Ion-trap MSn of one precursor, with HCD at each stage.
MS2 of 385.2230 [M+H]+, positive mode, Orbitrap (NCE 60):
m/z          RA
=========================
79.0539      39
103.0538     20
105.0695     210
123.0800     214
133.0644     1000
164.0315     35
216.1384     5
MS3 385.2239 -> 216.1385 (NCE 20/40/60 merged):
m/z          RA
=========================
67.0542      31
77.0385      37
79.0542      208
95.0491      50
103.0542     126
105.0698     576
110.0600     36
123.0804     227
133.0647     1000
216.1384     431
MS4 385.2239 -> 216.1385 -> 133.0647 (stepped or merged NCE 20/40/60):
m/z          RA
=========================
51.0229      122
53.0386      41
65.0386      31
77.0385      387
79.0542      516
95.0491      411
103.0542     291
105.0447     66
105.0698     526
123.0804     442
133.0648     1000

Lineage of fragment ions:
C21H29N4O3+ -(C7H11N3O2)-> C14H18NO+ -(C5H9N)-> C9H9O+
Formula: C21H28N4O3
Smiles: COCCn1ccc(NC(=O)C2CCCN(C(=O)c3cc(C)cc(C)c3)C2)n1
Name: 1-(3,5-dimethylbenzoyl)-N-[1-(2-methoxyethyl)-1H-pyrazol-3-yl]piperidine-3-carboxamide
